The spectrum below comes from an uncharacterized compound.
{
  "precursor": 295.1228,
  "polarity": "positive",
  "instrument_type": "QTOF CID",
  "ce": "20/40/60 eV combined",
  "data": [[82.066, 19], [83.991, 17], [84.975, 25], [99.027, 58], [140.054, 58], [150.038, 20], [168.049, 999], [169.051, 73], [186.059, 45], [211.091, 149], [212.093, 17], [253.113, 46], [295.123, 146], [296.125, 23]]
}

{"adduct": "[M+H]+", "formula": "C13H18N4O2S", "smiles": "C(C)(C)Cc1nc(C(=O)N(C)Cc2noc(C)n2)cs1"}
